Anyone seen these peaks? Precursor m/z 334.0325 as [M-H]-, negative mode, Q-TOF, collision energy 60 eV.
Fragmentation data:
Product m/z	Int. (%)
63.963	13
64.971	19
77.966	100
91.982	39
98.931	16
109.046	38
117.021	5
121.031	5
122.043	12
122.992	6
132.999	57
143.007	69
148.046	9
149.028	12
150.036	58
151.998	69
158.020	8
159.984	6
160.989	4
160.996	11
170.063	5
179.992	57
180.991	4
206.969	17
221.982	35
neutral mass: 335.0394
precursor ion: C13H14ClFNO4S-
fragments: 151.998 C7H3FNS-, 143.007 C7H5ClF-, 77.966 NO2S-
formula: C13H15ClFNO4S
rdbe: 6
groups: carboxylic acid, sulfonamide, benzene ring, pyrrolidine, aryl fluoride, aryl chloride
smiles: Cc1cc(S(=O)(=O)N2CC(C)C(C(=O)O)C2)c(Cl)cc1F
